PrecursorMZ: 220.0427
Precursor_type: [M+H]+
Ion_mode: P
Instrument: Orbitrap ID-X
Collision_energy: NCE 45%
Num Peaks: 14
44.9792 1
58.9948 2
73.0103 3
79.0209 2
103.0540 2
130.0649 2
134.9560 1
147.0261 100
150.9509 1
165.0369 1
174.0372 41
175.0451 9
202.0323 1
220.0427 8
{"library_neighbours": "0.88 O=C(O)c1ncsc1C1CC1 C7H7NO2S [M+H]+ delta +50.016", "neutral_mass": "219.0354", "formula": "C11H9NO2S", "neutral_losses": "CH2O2 (formic acid (or H2O + CO)) to 174.0372", "smiles": "O=C(O)Cc1scnc1-c1ccccc1"}
